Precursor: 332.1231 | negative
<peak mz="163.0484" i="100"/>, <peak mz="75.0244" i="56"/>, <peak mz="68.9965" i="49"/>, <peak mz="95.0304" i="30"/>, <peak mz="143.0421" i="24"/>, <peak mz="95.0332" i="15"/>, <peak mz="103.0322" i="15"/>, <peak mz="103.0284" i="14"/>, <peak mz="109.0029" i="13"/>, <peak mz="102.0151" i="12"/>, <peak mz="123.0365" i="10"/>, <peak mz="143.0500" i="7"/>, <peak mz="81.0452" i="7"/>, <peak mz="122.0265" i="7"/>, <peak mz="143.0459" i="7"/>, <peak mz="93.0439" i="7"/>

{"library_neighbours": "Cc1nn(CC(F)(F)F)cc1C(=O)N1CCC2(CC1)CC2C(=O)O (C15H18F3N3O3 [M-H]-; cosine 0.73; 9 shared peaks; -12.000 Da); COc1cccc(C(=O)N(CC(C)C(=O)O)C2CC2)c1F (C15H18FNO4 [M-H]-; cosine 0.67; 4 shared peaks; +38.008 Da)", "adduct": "[M-H]-", "formula": "C14H18F3N3O3", "groups": "carboxylic acid; amide; pyrazole; trifluoromethyl", "smiles": "Cc1nn(CC(F)(F)F)cc1C(=O)NC1CC(CCC(=O)O)C1", "instrument": "Bruker timsTOF Pro 2", "collision_energy": "60 eV", "ccs": "176.7"}
